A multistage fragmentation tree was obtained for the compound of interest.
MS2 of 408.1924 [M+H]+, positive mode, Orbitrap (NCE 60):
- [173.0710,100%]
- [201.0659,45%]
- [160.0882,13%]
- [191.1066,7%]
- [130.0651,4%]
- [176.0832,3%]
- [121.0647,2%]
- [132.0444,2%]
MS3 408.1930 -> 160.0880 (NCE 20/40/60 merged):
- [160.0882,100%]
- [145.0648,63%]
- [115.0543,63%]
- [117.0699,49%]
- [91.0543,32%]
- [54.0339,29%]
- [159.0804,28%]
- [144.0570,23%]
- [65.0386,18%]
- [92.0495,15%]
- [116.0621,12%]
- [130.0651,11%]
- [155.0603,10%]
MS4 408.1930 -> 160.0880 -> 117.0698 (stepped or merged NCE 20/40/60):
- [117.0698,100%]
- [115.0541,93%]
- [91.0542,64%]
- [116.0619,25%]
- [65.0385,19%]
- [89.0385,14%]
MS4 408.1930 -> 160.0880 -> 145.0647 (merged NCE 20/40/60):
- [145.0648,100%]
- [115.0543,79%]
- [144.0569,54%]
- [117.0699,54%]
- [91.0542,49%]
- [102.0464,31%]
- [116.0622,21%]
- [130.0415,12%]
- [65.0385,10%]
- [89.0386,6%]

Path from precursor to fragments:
C23H26N3O4+ -(C12H14N3O3)-> C11H12O+ -(C2H3O)-> C9H9+
C23H26N3O4+ -(C12H14N3O3)-> C11H12O+ -(CH3)-> C10H9O+
FORMULA: C23H25N3O4
SMILES: COc1ccc(C2CCCN2C(=O)CCc2nc(=O)c3ccccc3[nH]2)cc1OC
NAME: 2-{3-[2-(3,4-dimethoxyphenyl)pyrrolidin-1-yl]-3-oxopropyl}-3,4-dihydroquinazolin-4-one
